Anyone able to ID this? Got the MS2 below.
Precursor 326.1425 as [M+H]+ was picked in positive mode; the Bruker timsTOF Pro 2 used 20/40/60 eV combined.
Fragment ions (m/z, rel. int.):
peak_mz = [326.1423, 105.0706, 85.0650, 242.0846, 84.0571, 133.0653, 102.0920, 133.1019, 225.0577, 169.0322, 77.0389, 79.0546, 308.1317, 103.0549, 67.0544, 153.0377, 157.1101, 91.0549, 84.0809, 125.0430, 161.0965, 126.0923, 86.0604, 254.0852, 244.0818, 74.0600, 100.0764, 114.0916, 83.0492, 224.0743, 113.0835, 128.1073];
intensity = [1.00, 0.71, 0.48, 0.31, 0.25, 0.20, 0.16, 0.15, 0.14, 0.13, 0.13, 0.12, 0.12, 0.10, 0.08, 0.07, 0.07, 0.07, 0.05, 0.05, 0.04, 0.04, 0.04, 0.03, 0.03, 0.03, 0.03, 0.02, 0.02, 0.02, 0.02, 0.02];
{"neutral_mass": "325.1348", "precursor_ion": "C16H24NO4S+", "fragments": "242.0846 C11H16NO3S+, 105.0706 C8H9+, 102.0920 C5H12NO+, 85.0650 C5H9O+, 84.0571 C5H8O+", "diagnostic_ions": "77.0389 = phenyl", "formula": "C16H23NO4S", "rdbe": "6", "groups": "amide; benzene ring", "smiles": "C1COC(CNC(=O)C(C)S(=O)(=O)c2ccc(C)cc2C)C1", "name": "2-(2,4-dimethylbenzenesulfonyl)-N-[(oxolan-2-yl)methyl]propanamide"}
